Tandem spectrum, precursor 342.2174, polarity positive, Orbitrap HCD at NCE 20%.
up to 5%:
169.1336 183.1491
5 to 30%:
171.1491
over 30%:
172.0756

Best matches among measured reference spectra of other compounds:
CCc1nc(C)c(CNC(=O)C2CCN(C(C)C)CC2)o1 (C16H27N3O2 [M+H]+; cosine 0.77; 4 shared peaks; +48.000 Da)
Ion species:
[M+H]+
Candidate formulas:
C20H27N3O2 (-0.6 ppm), C13H27N9S (-2.6 ppm), C17H28FN3O3 (-3.9 ppm); 13 CHNOPSFCl formulas within 5 ppm
Determine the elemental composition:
C20H27N3O2
Inferred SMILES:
Cc1nc(-c2ccccc2)oc1CN1CCN(CC2CCCO2)CC1
